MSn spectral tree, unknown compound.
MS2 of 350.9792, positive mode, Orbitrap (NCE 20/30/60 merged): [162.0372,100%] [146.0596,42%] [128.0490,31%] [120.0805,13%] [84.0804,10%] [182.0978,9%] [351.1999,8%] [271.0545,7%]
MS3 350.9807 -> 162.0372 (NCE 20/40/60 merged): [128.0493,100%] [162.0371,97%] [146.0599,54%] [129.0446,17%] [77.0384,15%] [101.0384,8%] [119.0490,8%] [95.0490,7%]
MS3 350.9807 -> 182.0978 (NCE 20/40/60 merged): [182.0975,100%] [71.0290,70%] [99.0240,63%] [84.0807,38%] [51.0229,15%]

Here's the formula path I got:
C14H12BrN2O2S+ -(C5H4BrNO2)-> C9H8NS+
What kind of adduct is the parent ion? [M+H]+
Which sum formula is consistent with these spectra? C14H11BrN2O2S
Proposed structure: C1Cc2ccccc2N1C(=S)NC(=O)c1ccc(Br)o1
